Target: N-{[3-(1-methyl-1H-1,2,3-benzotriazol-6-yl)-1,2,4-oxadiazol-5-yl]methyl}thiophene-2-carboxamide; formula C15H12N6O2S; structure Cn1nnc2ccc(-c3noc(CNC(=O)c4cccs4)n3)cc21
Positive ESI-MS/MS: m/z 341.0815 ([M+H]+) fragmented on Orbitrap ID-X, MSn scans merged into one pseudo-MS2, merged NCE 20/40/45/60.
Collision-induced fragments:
S >30%: [159.0665	341.0814 [C15H13N6O2S+]]
M 5-30%: [51.0229	75.0228	77.0385 [C6H5+]	102.0337	103.0415	104.0494	110.9898 [C5H3OS+]	116.0368 [C7H4N2+]	130.0399 [C7H4N3+]	131.0603	175.0615]
W <5%: [65.0259	82.9949 [C4H3S+]	89.0259	95.0490	120.0443	174.0775 [C8H8N5+]]
